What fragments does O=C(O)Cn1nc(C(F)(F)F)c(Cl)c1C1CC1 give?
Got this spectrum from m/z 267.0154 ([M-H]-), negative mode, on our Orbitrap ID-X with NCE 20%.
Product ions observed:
- 30-100%: 187.0483,223.0250
- 5-30%: 159.0422,267.0149
- 0-5%: 139.0360
